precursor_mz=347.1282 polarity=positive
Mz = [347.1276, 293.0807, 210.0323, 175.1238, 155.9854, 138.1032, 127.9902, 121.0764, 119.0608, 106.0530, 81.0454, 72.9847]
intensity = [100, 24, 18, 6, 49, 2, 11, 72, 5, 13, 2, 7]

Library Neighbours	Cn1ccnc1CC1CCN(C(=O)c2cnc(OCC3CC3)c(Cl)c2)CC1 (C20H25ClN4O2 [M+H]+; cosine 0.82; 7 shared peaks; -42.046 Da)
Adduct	[M+H]+
Formula	C17H19ClN4O2
Fragments	293.0807 C13H14ClN4O2+, 155.9854 C6H3ClNO2+, 121.0764 C7H9N2+
Name	3-chloro-2-(cyclopropylmethoxy)-5-[2-(1H-imidazol-2-yl)pyrrolidine-1-carbonyl]pyridine
Smiles	[nH]1ccnc1C1CCCN1C(=O)c1cnc(OCC2CC2)c(Cl)c1
Instrument	Bruker timsTOF Pro 2
Collision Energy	20/40/60 eV combined
